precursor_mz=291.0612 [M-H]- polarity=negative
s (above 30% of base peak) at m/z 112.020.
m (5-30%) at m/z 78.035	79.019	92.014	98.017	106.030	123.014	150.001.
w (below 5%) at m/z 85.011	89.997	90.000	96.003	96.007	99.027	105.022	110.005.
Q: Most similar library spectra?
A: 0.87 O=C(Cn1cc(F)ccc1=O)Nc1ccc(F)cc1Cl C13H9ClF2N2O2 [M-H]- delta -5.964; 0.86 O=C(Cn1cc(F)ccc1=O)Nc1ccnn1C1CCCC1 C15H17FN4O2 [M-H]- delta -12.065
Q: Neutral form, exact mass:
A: 292.0682
Q: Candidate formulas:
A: C9H16F3O5P (-0.9 ppm), C14H13FN2O2S (+1.0 ppm), C14H8N6O2 (-8.2 ppm); 55 CHNOPSFCl formulas within 10 ppm
Q: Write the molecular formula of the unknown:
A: C14H13FN2O2S
Q: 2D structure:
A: c1c(F)ccc(=O)n1CC(=O)Nc1cccc(SC)c1
Q: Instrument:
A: Bruker timsTOF Pro 2
Q: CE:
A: 60 eV
Q: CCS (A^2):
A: 168.7
